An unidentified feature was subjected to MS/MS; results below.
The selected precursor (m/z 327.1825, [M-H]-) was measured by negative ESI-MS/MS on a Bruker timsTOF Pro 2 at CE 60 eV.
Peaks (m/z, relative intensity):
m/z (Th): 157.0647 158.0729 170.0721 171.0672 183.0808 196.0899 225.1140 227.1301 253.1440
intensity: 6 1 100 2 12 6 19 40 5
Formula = C18H24N4O2
Smiles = O=C(O)CCCCN1CCC(c2nc(-c3ccccc3)n[nH]2)CC1
